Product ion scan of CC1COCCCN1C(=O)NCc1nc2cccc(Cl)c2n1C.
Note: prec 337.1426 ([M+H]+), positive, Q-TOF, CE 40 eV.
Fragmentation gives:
222.043	33	C10H9ClN3O+
179.037	100	C9H8ClN2+
116.107	7	C6H14NO+
84.045	5	C4H6NO+
